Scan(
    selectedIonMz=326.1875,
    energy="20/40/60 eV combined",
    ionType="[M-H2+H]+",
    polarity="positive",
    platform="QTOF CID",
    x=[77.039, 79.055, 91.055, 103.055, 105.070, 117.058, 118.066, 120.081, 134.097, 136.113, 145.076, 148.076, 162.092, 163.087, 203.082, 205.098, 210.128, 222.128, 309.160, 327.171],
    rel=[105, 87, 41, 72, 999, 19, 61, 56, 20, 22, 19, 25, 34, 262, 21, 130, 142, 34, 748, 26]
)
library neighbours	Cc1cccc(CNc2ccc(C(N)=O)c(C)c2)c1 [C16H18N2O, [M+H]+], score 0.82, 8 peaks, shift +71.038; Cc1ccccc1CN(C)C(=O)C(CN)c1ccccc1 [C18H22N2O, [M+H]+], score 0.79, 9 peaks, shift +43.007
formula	C19H25N3O2
smiles	CC(NC(=O)N1CCC(C2CCCO2)CC1)c1cccc(C#N)c1
